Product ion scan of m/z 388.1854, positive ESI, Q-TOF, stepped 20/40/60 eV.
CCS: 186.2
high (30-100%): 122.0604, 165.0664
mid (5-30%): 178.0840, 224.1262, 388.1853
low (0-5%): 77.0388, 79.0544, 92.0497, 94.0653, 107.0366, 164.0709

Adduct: [M+H]+
Neutral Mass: 387.1770
Fragments: 224.1262 C10H17F3NO+; 165.0664 C8H9N2O2+; 122.0604 C7H8NO+
Formula: C18H24F3N3O3
Name: N-[(6-methoxypyridin-2-yl)methyl]-5-(trifluoromethyl)-9-oxa-2-azaspiro[5.5]undecane-2-carboxamide
Smiles: COc1cccc(CNC(=O)N2CCC(C(F)(F)F)C3(CCOCC3)C2)n1
